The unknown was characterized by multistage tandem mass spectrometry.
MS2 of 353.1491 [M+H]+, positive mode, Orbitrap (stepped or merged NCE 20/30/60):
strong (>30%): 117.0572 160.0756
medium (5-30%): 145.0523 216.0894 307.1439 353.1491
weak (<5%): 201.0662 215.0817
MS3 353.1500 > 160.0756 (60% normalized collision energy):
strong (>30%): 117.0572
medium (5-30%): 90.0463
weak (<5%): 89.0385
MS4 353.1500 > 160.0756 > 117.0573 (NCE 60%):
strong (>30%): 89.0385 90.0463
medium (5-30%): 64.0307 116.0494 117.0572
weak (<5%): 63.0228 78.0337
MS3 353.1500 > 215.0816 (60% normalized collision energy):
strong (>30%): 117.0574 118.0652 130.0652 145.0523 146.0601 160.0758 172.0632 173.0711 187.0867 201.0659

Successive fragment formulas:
C20H21N2O4+ -(C10H11NO3)-> C10H10NO+ -(C2H3O)-> C8H7N+
C20H21N2O4+ -(C8H10O2)-> C12H11N2O2+
{"formula": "C20H20N2O4", "smiles": "COc1ccc2c(ccn2CC(=O)NC(Cc2ccccc2)C(=O)O)c1"}
